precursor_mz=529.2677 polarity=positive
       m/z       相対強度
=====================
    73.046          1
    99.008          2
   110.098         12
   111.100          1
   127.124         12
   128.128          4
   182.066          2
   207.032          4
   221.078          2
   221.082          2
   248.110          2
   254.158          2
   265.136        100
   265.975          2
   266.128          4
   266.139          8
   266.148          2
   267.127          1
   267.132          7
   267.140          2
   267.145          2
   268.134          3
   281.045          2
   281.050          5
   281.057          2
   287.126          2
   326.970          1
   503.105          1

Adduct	[2M+H]+
Neutral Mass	264.1296
Formula	C14H20N2OS
Groups	amide, primary amine, pyrrolidine, thiophene
Smiles	NC1CCC2CN(C(=O)CCc3cccs3)CC12
Instrument	Bruker timsTOF Pro 2
Collision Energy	stepped 20/40/60 eV
Ccs	218.4
